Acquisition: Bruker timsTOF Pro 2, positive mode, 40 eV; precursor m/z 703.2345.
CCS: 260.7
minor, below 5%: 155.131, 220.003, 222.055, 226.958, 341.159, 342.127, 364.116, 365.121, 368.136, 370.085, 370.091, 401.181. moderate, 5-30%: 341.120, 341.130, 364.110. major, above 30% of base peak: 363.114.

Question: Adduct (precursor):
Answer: [2M+Na]+
Question: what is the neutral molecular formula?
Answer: C22H16N2O2
Question: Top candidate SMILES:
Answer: O=C(c1ccc2noc(-c3ccccc3)c2c1)N1CCc2ccccc21
